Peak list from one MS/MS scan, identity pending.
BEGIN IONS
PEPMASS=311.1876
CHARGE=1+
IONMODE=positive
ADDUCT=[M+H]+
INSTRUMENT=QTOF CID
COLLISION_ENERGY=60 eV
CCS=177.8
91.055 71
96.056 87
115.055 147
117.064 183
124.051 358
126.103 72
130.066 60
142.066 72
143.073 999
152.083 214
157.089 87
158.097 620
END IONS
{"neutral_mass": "310.1794", "precursor_ion": "C18H23N4O+", "formula": "C18H22N4O", "groups": "amide; benzene ring; indole; pyrazole", "smiles": "CCc1cc(NC(=O)C(C)c2cn(C)c3ccccc23)n(C)n1"}
